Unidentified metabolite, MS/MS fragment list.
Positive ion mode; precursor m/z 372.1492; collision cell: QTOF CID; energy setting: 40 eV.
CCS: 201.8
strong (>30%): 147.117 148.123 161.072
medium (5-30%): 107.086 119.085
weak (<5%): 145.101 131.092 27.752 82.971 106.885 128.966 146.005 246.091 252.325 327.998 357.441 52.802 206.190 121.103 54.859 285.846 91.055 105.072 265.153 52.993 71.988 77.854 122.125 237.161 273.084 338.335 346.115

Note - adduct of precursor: [M+H]+. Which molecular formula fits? C18H21N5O2S. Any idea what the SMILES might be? Cc1c(C)c(C)c(S(=O)(=O)Nc2cccc(-c3nnn[nH]3)c2)c(C)c1C.
